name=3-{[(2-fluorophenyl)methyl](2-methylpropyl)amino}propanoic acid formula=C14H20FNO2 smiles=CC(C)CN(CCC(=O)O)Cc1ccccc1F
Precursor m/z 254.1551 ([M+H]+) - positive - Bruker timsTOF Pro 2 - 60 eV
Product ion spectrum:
strong (>30%): 83.0294 109.0454
medium (5-30%): 89.0389
